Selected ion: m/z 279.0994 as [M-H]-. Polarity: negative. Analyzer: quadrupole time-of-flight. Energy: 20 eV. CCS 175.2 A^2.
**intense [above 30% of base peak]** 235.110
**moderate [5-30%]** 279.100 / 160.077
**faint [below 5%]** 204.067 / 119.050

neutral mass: 280.1059
formula: C13H16N2O5
groups: carboxylic acid, amide, methoxy, benzene ring
name: 4-[(1-carbamoyl-2-methoxy-1-methylethyl)carbamoyl]benzoic acid
smiles: COCC(C)(NC(=O)c1ccc(C(=O)O)cc1)C(N)=O
